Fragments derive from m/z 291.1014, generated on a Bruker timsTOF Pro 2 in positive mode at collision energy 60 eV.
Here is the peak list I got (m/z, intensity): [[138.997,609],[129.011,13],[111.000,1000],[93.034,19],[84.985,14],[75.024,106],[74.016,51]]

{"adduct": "[M+H]+", "formula": "C14H15ClN4O", "smiles": "O=C(c1ccccc1Cl)N1CCCC(n2ccnn2)C1", "name": "1-(2-chlorobenzoyl)-3-(1H-1,2,3-triazol-1-yl)piperidine"}
